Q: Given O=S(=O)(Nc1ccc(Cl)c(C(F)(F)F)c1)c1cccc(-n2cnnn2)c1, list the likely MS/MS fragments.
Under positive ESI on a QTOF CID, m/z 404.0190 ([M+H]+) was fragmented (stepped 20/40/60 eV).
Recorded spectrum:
strong (>30%): 193.998 [C7H4ClF3N+] 119.060 118.053 117.045
medium (5-30%): 404.019 [C14H10ClF3N5O2S+] 361.003 340.997 181.006 174.999 173.992 [C7H3ClF2N+] 166.988 147.989 139.023 132.018 92.049 [C6H6N+] 91.042 90.034 [C6H4N+]
